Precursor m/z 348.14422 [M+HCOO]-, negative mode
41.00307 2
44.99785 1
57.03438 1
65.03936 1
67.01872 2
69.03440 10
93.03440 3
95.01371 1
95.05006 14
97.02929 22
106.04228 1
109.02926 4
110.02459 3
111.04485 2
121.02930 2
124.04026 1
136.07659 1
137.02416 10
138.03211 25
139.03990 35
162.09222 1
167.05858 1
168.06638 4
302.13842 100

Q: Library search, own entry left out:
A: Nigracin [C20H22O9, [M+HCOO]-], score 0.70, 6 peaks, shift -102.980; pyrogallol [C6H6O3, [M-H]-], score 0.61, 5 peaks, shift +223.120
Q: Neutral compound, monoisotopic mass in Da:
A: 303.1471
Q: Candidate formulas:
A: C12H22ClN5O2 (-0.6 ppm), C17H21NO4 (-3.4 ppm), C15H20F3NO2 (+4.6 ppm); 12 CHNOPSFCl formulas within 5 ppm
Q: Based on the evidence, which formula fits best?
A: C17H21NO4
Q: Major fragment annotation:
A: 302.13842 C17H20NO4-; 168.06638 C8H10NO3-; 139.03990 C7H7O3-; 138.03211 C7H6O3-; 137.02416 C7H5O3-; 109.02926 C6H5O2-; 95.05006 C6H7O-; 69.03440 C4H5O-
Q: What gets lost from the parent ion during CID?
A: CH2O2 (formic acid from the adduct) to 302.13842
Q: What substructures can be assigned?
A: phenol; alcohol; secondary amine; benzene ring
Q: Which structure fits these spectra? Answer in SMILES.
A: CC(Cc1ccc(O)cc1)NCC(O)c1cc(O)cc(O)c1
Q: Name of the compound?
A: fenoterol
Q: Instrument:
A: Orbitrap ID-X, MSn scans merged into one pseudo-MS2
Q: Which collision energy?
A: NCE 15/20/40/60 merged
